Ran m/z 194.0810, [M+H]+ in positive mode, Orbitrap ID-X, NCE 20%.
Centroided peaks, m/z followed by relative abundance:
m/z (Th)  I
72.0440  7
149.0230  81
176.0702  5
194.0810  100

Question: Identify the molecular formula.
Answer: C10H11NO3
Question: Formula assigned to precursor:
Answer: C10H12NO3+
Question: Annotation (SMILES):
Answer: CN(C)C(=O)c1cccc(C(=O)O)c1
Question: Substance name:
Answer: 3-(dimethylcarbamoyl)benzoic acid
